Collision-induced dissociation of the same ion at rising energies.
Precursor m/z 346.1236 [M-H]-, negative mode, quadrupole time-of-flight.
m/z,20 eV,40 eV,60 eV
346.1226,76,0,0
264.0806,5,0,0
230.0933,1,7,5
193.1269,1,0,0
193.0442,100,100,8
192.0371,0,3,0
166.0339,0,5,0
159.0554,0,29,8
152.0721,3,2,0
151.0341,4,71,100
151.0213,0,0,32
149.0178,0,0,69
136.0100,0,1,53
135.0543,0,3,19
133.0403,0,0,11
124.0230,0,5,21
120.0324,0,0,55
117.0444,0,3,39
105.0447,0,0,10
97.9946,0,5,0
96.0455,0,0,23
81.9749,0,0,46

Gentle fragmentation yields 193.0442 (C9H9N2OS-) as the main ion, while stronger fragmentation makes 151.0341 (C7H7N2S-) the main ion.
Q: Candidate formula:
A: C17H21N3O3S
Q: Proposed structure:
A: Cc1cc(-c2csc(NC(=O)C(C)NC(=O)C3CCC3)n2)c(C)o1
Q: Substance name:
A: 2-(cyclobutylformamido)-N-[4-(2,5-dimethylfuran-3-yl)-1,3-thiazol-2-yl]propanamide
